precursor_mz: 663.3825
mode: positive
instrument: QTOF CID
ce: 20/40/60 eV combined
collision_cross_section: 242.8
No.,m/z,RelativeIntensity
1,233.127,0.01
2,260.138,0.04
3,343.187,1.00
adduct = [2M+Na]+
formula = C15H24N6O2
groups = urea
smiles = O=C(NCc1nnnn1C1CC1)N1CCOCC(C2CCC2)C1
name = 6-cyclobutyl-N-[(1-cyclopropyl-1H-1,2,3,4-tetrazol-5-yl)methyl]-1,4-oxazepane-4-carboxamide
